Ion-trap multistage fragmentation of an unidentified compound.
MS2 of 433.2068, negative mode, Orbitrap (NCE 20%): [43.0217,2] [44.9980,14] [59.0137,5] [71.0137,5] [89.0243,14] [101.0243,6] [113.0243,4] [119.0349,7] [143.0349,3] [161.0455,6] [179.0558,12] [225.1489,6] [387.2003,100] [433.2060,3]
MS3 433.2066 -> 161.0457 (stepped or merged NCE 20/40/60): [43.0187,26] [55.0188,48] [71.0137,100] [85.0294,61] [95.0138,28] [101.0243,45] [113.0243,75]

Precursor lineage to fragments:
C20H33O10- -(C14H24O5)-> C6H9O5-
What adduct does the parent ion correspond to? [M+HCOO]-. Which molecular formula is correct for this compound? C19H32O8. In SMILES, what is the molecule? CC1=CC(=O)CC(C)(C)C1(O)CCC(C)OC1OC(CO)C(O)C(O)C1O. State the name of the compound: icariside B5. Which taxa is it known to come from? Sarcandra glabra, Camellia sinensis.
